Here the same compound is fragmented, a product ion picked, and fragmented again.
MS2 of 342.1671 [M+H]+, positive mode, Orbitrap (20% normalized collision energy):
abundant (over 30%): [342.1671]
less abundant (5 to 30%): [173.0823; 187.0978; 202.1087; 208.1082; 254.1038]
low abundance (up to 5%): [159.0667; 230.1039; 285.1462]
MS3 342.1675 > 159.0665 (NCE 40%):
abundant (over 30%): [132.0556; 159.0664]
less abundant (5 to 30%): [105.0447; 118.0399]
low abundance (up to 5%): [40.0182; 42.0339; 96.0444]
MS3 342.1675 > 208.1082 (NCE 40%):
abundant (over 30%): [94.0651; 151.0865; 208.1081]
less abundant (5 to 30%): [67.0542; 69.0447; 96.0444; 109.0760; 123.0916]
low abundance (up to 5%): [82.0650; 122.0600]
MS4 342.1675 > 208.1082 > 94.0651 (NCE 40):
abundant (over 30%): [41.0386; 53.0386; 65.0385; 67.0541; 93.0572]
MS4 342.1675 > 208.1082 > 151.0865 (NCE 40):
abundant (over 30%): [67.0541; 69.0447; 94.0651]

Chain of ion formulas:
C16H20N7O2+ -(C8H13N3O2)-> C8H7N4+
C16H20N7O2+ -(C6H6N4)-> C10H14N3O2+ -(C2H3NO)-> C8H11N2O+
Q: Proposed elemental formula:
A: C16H19N7O2
Q: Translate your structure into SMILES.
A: Cn1c(N2CCC(Nc3ncnn4cccc34)C2)cc(=O)n(C)c1=O
